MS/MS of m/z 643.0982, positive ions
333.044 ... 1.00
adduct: [2M+Na]+
neutral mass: 310.0543
formula: C14H15ClN2O2S
instrument: Bruker timsTOF Pro 2
collision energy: 20/40/60 eV combined
ccs: 249.9
